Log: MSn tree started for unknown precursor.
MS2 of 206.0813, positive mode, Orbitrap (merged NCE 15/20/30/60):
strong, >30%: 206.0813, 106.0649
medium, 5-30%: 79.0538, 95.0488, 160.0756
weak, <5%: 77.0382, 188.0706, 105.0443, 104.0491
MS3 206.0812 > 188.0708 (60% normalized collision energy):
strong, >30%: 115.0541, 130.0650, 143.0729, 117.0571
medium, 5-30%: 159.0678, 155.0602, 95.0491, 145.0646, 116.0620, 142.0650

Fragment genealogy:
C11H12NO3+ -(H2O)-> C11H10NO2+
{"adduct": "[M+H]+", "formula": "C11H11NO3", "smiles": "O=C(O)C1CC(=O)N(c2ccccc2)C1"}
